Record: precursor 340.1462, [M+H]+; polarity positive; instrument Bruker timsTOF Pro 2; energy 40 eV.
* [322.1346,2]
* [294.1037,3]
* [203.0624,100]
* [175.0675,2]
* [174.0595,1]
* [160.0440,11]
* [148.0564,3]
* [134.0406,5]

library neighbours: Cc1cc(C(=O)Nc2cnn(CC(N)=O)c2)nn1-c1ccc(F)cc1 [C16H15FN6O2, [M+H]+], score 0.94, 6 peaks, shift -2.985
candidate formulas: C16H19F2N3O3 (-1.5 ppm), C19H18FN3O2 (+1.8 ppm), C14H24F2NO4P (-6.4 ppm); 50 CHNOPSFCl formulas within 10 ppm
formula: C19H18FN3O2
groups: amide; benzene ring; pyrazole; aryl fluoride
smiles: CCOc1ccc(NC(=O)c2cc(C)n(-c3ccc(F)cc3)n2)cc1
